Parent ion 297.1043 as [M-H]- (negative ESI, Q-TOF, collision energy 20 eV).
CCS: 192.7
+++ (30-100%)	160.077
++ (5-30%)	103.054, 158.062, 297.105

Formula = C17H15FN2O2
Groups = amide, lactam, benzene ring, aryl fluoride
Smiles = CN1CC(C(=O)Nc2ccc(F)cc2)c2ccccc2C1=O
